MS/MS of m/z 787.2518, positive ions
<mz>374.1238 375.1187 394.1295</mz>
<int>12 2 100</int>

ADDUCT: [2M+H]+
FORMULA: C18H15F4N5O
INSTRUMENT: Bruker timsTOF Pro 2
COLLISION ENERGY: 20 eV
CCS: 261.7
